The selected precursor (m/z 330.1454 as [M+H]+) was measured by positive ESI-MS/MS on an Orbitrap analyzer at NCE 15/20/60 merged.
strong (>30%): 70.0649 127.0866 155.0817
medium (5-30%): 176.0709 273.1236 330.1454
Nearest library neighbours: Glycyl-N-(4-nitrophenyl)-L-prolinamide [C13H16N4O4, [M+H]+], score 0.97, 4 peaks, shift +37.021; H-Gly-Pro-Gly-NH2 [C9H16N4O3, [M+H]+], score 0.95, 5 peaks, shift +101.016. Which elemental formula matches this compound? C17H19N3O4. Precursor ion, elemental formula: C17H20N3O4+. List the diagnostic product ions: 70.0649 = pyrrolinium (proline/pyrrolidine immonium). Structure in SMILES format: c1c(NC(=O)C2CCCN2C(=O)CN)ccc2c(C)cc(=O)oc12.
